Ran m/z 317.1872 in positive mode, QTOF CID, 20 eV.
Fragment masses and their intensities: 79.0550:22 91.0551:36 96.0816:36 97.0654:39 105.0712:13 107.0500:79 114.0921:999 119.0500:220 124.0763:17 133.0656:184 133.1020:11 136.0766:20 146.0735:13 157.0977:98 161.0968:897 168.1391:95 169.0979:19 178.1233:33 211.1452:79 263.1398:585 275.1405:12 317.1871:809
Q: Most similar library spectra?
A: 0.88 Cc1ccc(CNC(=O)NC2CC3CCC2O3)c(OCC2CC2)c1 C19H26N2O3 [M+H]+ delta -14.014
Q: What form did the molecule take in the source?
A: [M+H]+
Q: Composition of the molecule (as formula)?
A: C18H24N2O3
Q: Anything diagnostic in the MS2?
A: 91.0551 = benzyl/tropylium
Q: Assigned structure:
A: O=C(NCc1ccccc1OCC1CC1)NC1CC2CCC1O2
